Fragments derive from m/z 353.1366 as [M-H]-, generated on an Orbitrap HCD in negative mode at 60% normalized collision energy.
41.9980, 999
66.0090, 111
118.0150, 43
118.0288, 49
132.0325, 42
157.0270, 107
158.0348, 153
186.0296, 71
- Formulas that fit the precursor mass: C17H18N6O3 (-0.5 ppm), C11H23ClF4N4O2 (-1.9 ppm), C22H20F2O2 (+2.1 ppm), C16H31ClO2S2 (-4.3 ppm); 36 CHNOPSFCl formulas within 5 ppm
- What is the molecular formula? C17H18N6O3
- Key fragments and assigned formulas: 158.0348 C6H2N6-, 157.0270 C6HN6-
- 2D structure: CC1CCCN(c2nc3nonc3nc2Nc2ccc3c(c2)OCO3)C1
